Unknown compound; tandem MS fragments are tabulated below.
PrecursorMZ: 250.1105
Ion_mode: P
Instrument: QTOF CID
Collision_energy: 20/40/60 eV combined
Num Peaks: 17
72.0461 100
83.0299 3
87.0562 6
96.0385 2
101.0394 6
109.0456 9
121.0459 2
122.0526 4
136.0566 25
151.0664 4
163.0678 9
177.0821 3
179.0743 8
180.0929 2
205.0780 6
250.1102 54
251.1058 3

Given [M+H]+, one obtains M = 250.1105 - 1.0073 = 249.1032 Da.
Within 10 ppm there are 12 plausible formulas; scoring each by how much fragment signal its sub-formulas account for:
C10H19NO4S -1.0 ppm, 80%
C8H13F2N5O2 -2.0 ppm, 74%
C11H12FN5O +2.6 ppm, 99%
m/z 109.0456 fits C7H6F+ from C11H12FN5O but has no sub-formula in C10H19NO4S.
C11H12FN5O is favoured by the fragmentation data (+2.6 ppm; RDBE 8).
Assigned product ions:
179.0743 C8H8FN4+, loss of C3H5NO
109.0456 C7H6F+, loss of C4H7N5O; fluorobenzyl
72.0461 C3H6NO+, loss of C8H7FN4
Rough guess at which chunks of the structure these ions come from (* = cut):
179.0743 *n1nnc(-c2ccc(F)c(C)c2)n1
109.0456 *c1ccc(F)c(C)c1
72.0461 *CCC(N)=O
This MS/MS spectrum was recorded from Cc1cc(-c2nnn(CCC(N)=O)n2)ccc1F, which has the formula C11H12FN5O.
